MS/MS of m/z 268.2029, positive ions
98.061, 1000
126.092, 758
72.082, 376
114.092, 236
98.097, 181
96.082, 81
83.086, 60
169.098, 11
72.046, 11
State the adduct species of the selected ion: [M+H]+. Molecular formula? C14H25N3O2. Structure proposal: O=C(NCCC(=O)N1CCCC1)NC1CCCCC1. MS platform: Bruker timsTOF Pro 2. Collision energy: 60 eV. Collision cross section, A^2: 170.1.
